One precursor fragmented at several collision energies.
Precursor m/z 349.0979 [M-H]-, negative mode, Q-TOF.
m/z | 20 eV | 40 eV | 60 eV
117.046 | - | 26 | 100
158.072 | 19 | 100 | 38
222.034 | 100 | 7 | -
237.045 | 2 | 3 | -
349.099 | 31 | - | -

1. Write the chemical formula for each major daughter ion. 222.034 C9H8N3O2S-, 158.072 C9H8N3-
2. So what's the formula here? C15H18N4O4S
3. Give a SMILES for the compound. Cc1c(S(=O)(=O)N2CCCC2(C)C(=O)O)cnn1-c1ccccn1
